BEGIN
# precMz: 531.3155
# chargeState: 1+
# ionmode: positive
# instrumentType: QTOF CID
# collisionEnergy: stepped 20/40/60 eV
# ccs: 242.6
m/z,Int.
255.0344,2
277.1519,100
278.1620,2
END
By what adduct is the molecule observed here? [2M+Na]+
Elemental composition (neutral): C13H22N2O3
What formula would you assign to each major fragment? 277.1519 C13H22N2NaO3+
